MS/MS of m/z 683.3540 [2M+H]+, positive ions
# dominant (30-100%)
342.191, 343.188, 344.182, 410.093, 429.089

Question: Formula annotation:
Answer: C19H23N3O3
Question: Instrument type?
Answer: Bruker timsTOF Pro 2
Question: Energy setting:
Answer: 20 eV
Question: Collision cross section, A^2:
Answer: 242.2
